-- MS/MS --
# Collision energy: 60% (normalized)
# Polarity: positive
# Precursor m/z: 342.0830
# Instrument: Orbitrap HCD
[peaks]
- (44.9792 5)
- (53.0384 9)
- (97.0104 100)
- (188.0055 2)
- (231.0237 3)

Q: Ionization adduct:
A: [M+H]+
Q: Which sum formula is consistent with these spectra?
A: C15H19NO4S2
Q: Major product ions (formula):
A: 97.0104 C5H5S+
Q: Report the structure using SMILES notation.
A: CCOc1ccc(OCC)c(S(=O)(=O)NCc2cccs2)c1
